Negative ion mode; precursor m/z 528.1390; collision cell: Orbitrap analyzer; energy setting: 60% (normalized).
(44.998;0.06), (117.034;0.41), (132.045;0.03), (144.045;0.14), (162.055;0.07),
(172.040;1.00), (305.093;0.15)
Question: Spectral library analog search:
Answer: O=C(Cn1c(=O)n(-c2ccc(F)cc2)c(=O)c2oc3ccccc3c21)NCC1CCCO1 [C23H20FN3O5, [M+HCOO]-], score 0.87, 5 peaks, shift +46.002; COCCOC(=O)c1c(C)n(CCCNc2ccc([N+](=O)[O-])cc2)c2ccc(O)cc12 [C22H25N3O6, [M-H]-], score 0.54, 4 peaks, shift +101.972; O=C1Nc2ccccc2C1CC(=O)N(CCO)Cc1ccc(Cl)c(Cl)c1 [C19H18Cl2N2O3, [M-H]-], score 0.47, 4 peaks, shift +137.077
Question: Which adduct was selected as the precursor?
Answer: [M+HCOO]-
Question: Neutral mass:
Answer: 483.1430
Question: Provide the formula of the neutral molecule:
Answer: C27H21N3O6
Question: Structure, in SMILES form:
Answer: O=C(Cn1c(=O)n(Cc2ccc3c(c2)OCO3)c(=O)c2oc3ccccc3c21)NCc1ccccc1
